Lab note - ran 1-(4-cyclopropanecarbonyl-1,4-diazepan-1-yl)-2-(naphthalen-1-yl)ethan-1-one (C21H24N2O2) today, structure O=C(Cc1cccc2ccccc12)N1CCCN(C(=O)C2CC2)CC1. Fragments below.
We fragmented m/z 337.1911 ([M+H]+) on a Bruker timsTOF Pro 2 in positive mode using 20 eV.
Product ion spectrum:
101.1079[5] [C5H13N2+]
126.0917[6] [C7H12NO+]
141.0703[7] [C11H9+]
169.1340[100] [C9H17N2O+]
269.1651[43] [C17H21N2O+]
337.1913[54] [C21H25N2O2+]
CCS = 177.9
